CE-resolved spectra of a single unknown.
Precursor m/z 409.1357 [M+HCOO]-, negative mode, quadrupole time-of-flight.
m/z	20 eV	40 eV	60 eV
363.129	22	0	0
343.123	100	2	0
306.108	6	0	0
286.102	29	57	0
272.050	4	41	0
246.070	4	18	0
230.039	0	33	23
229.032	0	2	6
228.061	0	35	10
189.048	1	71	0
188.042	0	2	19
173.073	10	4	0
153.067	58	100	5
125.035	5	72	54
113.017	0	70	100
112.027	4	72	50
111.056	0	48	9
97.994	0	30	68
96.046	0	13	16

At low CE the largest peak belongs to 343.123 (C17H19N4O2S-); by high CE, 113.017 (C4H5N2S-) is largest.
Fragments: 363.129 C17H20FN4O2S-, 343.123 C17H19N4O2S-, 286.102 C15H16N3OS-, 272.050 C13H10N3O2S-, 246.070 C12H12N3OS-, 230.039 C11H8N3OS-, 189.048 C10H9N2S-, 173.073 C7H10FN2O2-
Formula: C17H21FN4O2S
Smiles: CNC(=O)CN(CCCF)C(=O)c1cccc(-n2ccnc2SC)c1
